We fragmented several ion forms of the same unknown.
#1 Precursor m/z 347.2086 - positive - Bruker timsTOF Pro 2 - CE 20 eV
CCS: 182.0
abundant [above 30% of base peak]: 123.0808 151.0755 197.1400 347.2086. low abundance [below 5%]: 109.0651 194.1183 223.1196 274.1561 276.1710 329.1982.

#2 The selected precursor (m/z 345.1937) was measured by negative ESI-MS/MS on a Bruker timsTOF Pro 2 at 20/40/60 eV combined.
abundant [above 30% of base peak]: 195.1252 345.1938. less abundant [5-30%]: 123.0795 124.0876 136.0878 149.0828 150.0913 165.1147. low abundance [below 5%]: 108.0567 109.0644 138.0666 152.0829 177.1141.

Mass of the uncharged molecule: 346.2013 from 347.2086 as [M+H]+; 346.2010 from 345.1937 as [M-H]-.
Formula: C18H26N4O3
Fragments: from the [M-H]- precursor, 195.1252 C9H15N4O-, 165.1147 C8H13N4-, 150.0913 C9H12NO-, 136.0878 C7H10N3-, 124.0876 C6H10N3-
Smiles: Cc1cc(C(C)C(=O)N2CCOC(c3nc(C(C)C)n[nH]3)C2)c(C)o1
Name: 2-(2,5-dimethylfuran-3-yl)-1-{2-[3-(propan-2-yl)-1H-1,2,4-triazol-5-yl]morpholin-4-yl}propan-1-one
